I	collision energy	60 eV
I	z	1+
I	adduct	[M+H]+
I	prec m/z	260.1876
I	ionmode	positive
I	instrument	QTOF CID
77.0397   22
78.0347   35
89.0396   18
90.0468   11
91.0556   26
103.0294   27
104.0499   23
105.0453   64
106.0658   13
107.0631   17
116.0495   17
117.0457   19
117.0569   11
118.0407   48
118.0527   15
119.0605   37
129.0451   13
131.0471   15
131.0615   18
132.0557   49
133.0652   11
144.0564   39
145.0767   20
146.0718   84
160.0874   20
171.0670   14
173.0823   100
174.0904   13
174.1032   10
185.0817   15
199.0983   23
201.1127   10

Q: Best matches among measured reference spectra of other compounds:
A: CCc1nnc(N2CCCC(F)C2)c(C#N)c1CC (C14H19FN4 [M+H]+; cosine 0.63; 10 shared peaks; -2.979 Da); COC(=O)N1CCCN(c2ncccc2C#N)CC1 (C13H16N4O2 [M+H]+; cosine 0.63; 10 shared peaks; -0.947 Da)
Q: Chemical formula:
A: C14H21N5
Q: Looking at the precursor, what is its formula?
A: C14H22N5+
Q: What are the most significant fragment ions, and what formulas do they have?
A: 173.0823 C9H9N4+, 146.0718 C8H8N3+, 132.0557 C7H6N3+
Q: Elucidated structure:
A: CCc1nnc(N2CC(N(C)C)C2)c(C#N)c1CC
Q: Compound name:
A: 3-[3-(dimethylamino)azetidin-1-yl]-5,6-diethylpyridazine-4-carbonitrile
